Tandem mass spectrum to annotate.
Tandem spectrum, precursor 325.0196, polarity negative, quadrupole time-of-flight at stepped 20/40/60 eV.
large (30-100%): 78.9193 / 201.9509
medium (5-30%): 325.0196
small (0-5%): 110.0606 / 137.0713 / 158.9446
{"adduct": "[M-H]-", "neutral_mass": "326.0266", "precursor_ion": "C13H14BrN2O3-", "diagnostic_ions": "78.9193 = bromide", "formula": "C13H15BrN2O3", "groups": "amide; furan; aryl bromide", "smiles": "CCc1noc(C)c1CNC(=O)c1cc(C)c(Br)o1"}
